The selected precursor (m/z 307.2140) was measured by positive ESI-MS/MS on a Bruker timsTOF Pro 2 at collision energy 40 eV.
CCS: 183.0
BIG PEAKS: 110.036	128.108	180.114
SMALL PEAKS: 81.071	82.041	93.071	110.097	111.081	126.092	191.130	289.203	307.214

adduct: [M+H]+
neutral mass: 306.2056
formula: C16H26N4O2
rdbe: 6
groups: urea; pyrrolidine; pyrazole
name: N-[1-(3-methylbutyl)-1H-pyrazol-3-yl]-2-oxa-7-azaspiro[4.4]nonane-7-carboxamide
smiles: CC(C)CCn1ccc(NC(=O)N2CCC3(CCOC3)C2)n1
